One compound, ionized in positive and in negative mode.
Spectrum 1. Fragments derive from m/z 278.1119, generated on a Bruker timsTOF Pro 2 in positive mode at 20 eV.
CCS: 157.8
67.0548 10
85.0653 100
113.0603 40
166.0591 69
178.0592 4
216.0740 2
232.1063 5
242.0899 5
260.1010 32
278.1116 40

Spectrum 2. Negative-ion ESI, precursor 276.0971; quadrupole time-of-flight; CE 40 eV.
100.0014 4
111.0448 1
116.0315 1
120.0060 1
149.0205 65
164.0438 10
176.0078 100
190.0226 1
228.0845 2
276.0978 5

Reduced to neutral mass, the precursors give 277.1046 from 278.1119 as [M+H]+, 277.1044 from 276.0971 as [M-H]-.
FORMULA: C11H14F3N3O2
FRAGMENTS: from the [M+H]+ precursor, 260.1010 C11H13F3N3O+, 166.0591 C5H7F3N3+, 113.0603 C6H9O2+, 85.0653 C5H9O+, 67.0548 C5H7+
SMILES: Cn1nc(NC(=O)C2CCOCC2)cc1C(F)(F)F
